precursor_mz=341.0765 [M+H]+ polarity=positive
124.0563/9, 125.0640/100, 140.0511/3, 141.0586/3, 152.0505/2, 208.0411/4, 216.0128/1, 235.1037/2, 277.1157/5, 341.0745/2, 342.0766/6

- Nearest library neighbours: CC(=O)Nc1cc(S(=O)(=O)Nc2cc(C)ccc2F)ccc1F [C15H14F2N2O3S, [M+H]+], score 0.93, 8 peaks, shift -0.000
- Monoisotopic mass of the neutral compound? 340.0693
- Formula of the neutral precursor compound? C15H14F2N2O3S
- Which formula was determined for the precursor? C15H15F2N2O3S+
- Which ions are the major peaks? 140.0511 C7H7FNO+
- What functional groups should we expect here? amide, aniline nitrogen, sulfonamide, benzene ring, aryl fluoride
- Propose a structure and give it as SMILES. c1(F)cc(NS(=O)(=O)c2ccc(F)c(NC(C)=O)c2)ccc1C
- Instrument: Bruker timsTOF Pro 2
- Collision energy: 20 eV
- CCS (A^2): 180.3
